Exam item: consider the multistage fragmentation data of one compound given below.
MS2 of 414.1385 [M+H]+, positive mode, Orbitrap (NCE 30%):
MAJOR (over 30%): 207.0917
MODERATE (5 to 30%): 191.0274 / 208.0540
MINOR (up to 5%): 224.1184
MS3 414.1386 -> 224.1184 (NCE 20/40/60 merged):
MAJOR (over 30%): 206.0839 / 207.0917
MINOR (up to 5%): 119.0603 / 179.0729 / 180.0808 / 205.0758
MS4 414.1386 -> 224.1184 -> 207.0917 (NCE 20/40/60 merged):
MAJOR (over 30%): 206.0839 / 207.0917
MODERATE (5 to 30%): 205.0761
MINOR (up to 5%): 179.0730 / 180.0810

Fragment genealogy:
C23H20N5OS+ -(C9H6N2OS)-> C14H14N3+ -(H3N)-> C14H11N2+
formula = C23H19N5OS
smiles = O=C(Cc1csc(-n2cccc2)n1)NC(c1ccccc1)c1nc2ccccc2[nH]1
name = N-[1H-benzimidazol-2-yl(phenyl)methyl]-2-[2-(1H-pyrrol-1-yl)-1,3-thiazol-4-yl]acetamide
